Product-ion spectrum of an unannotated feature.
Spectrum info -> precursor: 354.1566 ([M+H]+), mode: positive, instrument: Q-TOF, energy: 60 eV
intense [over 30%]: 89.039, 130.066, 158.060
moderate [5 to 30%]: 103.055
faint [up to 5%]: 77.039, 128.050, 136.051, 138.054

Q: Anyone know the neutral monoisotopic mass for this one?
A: 353.1488
Q: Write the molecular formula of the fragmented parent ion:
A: C18H20N5O3+
Q: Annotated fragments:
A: 158.060 C10H8NO+, 130.066 C9H8N+, 77.039 C6H5+
Q: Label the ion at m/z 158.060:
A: C10H8NO+
Q: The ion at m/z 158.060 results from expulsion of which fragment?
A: C8H12N4O2
Q: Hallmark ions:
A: 77.039 = phenyl
Q: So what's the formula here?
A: C18H19N5O3
Q: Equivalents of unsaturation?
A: 12
Q: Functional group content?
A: amide, aniline nitrogen, benzene ring, indole, pyrrolidine
Q: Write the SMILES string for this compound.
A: C1OCC2CN(C(=O)c3cc4ccccc4n3C)CC12c1nnc(N)o1
